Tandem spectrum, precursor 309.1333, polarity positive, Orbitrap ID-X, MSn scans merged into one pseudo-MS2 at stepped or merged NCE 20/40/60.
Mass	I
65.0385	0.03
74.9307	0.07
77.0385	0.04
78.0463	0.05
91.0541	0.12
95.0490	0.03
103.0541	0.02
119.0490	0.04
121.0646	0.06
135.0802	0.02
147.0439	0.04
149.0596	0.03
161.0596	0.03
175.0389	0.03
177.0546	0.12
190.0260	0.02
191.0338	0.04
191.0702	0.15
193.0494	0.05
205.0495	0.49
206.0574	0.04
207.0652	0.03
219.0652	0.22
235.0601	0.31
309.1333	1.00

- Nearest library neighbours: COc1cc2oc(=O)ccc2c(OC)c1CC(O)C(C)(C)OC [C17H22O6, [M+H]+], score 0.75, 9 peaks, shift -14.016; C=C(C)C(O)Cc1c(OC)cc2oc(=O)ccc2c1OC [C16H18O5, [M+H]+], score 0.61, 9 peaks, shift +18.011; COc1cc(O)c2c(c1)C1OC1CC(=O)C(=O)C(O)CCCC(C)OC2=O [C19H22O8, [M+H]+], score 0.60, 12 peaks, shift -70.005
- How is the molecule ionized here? [M+H]+
- What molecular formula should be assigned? C16H20O6
- Exercise: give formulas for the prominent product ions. 235.0601 C12H11O5+; 219.0652 C12H11O4+; 205.0495 C11H9O4+
- Double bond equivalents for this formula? 7
- Chemical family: Coumarins and derivatives
- Assign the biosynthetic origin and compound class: Shikimates and Phenylpropanoids; Coumarins; Simple coumarins
- Present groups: alcohol, methoxy, benzene ring
- Which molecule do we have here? Ent-toddalolactone
- Putative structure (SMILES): COc1cc2oc(=O)ccc2c(OC)c1CC(O)C(C)(C)O
